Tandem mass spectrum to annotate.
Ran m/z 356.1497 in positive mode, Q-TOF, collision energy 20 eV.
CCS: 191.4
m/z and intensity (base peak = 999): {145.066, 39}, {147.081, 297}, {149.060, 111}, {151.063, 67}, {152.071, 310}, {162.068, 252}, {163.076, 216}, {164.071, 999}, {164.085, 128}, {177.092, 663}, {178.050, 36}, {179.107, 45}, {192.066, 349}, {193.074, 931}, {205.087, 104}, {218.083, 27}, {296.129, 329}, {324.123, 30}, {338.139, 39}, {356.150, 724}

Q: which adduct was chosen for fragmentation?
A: [M+H]+
Q: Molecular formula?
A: C20H21NO5
Q: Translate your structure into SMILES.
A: CC=Cc1ccc(OCC(=O)Nc2ccc3c(c2)OCCO3)c(OC)c1
